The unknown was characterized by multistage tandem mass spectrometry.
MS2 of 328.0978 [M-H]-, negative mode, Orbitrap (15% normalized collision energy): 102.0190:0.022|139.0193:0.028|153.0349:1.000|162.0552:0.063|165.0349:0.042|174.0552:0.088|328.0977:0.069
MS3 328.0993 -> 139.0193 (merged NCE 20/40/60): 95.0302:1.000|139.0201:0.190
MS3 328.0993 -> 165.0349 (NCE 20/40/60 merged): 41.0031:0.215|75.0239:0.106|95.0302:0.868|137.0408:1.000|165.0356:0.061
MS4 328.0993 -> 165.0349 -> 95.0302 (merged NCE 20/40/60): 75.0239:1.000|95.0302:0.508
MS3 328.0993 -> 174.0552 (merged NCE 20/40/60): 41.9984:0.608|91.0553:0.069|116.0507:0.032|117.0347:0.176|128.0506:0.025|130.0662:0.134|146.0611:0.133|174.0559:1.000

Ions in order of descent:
C18H15FNO4- -(C8H12FNO3)-> C10H3O-
C18H15FNO4- -(C8H7FO2)-> C10H8NO2-
{"formula": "C18H16FNO4", "smiles": "O=C(Cc1ccccc1)NCC(=O)OCC(=O)c1ccc(F)cc1"}
